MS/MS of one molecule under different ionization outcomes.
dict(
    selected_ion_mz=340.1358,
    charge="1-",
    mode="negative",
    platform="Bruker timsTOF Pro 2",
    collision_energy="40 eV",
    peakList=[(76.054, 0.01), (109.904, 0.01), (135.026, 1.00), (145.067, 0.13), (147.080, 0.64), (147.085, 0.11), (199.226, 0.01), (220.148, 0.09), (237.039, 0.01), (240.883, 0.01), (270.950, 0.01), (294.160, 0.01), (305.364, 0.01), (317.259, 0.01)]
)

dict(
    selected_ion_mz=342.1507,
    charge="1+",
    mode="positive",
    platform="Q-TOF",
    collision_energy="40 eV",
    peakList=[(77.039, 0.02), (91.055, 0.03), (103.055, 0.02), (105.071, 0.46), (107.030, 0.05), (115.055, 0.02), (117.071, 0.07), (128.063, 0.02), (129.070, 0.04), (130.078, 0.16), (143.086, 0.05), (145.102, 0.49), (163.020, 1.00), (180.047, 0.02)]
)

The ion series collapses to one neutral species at 341.1431 from 340.1358 as [M-H]-; 341.1434 from 342.1507 as [M+H]+.
Formula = C20H20FNO3
Fragments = from the [M+H]+ precursor, 163.020 C9H4FO2+, 143.086 C11H11+, 129.070 C10H9+, 107.030 C7H4F+
Smiles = Cc1ccc(CC(CO)CNC(=O)c2cc3cccc(F)c3o2)cc1
